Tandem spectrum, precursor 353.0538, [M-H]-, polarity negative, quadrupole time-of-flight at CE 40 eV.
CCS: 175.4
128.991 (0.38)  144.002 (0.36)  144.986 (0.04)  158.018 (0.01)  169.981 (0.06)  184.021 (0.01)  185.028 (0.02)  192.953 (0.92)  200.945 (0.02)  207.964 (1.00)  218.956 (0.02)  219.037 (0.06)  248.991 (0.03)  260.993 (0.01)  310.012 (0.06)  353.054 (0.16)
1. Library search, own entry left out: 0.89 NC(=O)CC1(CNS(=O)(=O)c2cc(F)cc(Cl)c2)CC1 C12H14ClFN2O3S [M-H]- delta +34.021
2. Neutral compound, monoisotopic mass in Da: 354.0605
3. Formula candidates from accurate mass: C16H16ClFN2O2S (+1.6 ppm), C14H20Cl2O6 (-7.4 ppm), C12H20FN2O3PS2 (-7.4 ppm); 144 CHNOPSFCl formulas within 10 ppm
4. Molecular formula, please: C16H16ClFN2O2S
5. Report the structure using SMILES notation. O=S(=O)(NC1CNCC1c1ccccc1)c1cc(F)cc(Cl)c1
